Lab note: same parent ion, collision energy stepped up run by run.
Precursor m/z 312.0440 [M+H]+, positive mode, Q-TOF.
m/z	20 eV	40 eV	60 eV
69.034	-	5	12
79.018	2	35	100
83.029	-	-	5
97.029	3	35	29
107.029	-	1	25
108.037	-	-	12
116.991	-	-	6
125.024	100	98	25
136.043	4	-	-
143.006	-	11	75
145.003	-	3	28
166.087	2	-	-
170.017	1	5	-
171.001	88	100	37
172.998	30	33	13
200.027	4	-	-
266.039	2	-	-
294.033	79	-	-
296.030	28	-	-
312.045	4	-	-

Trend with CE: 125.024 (C6H5O3+) dominant early, 79.018 (C5H3O+) dominant late.
fragments	294.033 C14H10ClFNO3+; 171.001 C8H5ClFO+; 143.006 C7H5ClF+; 125.024 C6H5O3+; 108.037 C7H5F+; 107.029 C7H4F+; 97.029 C5H5O2+; 79.018 C5H3O+
formula	C14H11ClFNO4
smiles	o1c(CNC(=O)c2cc(C)c(F)cc2Cl)ccc1C(=O)O
